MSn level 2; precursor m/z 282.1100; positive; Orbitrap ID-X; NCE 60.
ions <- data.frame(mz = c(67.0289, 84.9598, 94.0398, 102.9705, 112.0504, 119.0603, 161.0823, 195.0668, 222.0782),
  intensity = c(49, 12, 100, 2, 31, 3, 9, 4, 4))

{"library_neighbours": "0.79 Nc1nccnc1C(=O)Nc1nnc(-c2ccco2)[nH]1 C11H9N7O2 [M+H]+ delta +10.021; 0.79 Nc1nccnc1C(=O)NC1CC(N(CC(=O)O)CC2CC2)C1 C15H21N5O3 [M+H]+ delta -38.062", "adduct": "[M+H]+", "neutral_mass": "281.1025", "formula": "C13H11N7O", "smiles": "Nc1nccnc1C(=O)Nc1ccccc1-c1ncn[nH]1"}
